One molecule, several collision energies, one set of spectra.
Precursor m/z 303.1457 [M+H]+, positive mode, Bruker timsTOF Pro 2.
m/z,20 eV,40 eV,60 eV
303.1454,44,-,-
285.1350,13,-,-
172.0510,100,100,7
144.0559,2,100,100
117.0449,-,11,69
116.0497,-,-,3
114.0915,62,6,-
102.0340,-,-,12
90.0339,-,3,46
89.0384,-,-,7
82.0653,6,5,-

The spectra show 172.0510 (C9H6N3O+) as the strongest signal at low energy, with 144.0559 (C8H6N3+) taking its place at high energy.
Question: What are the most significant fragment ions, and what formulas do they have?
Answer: 285.1350 C15H17N4O2+, 172.0510 C9H6N3O+, 144.0559 C8H6N3+, 114.0915 C6H12NO+, 102.0340 C7H4N+, 90.0339 C6H4N+
Question: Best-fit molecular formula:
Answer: C15H18N4O3
Question: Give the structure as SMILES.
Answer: COC1CC(CO)N(C(=O)c2cccc(-c3ncn[nH]3)c2)C1
